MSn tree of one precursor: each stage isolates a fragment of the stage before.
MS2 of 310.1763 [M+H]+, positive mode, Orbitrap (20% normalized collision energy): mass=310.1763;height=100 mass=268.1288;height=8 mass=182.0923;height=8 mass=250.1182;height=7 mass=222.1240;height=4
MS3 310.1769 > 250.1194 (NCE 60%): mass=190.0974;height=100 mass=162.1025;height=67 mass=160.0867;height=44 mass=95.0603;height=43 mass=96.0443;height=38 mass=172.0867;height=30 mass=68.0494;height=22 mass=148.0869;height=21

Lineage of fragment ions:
C15H24N3O4+ -(C3H8O)-> C12H16N3O3+
Formula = C15H23N3O4
Smiles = COC(=O)C1CCn2c(nnc2C2(OC(C)C)CCOC2)C1
Name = methyl 3-[3-(propan-2-yloxy)oxolan-3-yl]-5H,6H,7H,8H-[1,2,4]triazolo[4,3-a]pyridine-7-carboxylate
